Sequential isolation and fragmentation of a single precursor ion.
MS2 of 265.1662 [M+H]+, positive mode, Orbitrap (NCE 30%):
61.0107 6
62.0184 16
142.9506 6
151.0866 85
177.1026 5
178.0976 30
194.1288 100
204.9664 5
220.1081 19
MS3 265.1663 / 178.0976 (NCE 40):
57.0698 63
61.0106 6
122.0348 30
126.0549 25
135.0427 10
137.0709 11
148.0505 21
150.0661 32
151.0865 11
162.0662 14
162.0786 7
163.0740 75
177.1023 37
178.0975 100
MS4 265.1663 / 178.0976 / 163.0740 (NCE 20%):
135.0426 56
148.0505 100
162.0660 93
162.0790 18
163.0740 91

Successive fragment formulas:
C13H21N4O2+, minus C4H9NO gives C9H12N3O+, minus CH3 gives C8H9N3O+
Formula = C13H20N4O2
Smiles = CCNC(=O)N1CCN(c2cc(OC)ccn2)CC1
